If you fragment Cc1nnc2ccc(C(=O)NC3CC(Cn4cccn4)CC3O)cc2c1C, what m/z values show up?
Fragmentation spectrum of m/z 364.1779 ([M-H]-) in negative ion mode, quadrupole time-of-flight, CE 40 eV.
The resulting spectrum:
strong (>30%): 346.168 [C20H20N5O-] 157.077 [C10H9N2-]
medium (5-30%): 364.177 [C20H22N5O2-] 296.140 [C17H18N3O2-] 206.092 [C10H12N3O2-] 200.082 [C11H10N3O-] 185.074 67.031 [C3H3N2-]
weak (<5%): 362.155 278.131 [C17H16N3O-] 214.100 [C12H12N3O-] 212.083 [C12H10N3O-] 136.039 83.051 [C5H7O-]
Ion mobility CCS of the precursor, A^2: 202.0
